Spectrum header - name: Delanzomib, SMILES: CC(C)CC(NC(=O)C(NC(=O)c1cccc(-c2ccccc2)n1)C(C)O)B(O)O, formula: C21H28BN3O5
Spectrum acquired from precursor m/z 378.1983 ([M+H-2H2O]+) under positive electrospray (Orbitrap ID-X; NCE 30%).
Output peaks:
m/z|intensidade
71.0851|0.22
115.0920|0.05
172.0755|0.58
200.0704|0.42
237.1019|0.07
264.1132|1.00
290.1113|0.05
294.1320|0.18
